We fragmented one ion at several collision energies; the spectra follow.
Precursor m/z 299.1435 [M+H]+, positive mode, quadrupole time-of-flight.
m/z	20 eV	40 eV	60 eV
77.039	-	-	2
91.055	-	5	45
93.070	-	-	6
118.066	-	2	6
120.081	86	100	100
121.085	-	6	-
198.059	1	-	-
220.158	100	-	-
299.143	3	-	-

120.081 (C8H10N+) becomes the base peak at high energy, while 220.158 (C13H20N2O+) holds that role at low energy.
1. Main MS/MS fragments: 220.158 C13H20N2O+; 120.081 C8H10N+; 91.055 C7H7+
2. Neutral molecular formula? C14H22N2O3S
3. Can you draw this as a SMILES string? CCN(CC)C(=O)CN(c1ccccc1C)S(C)(=O)=O
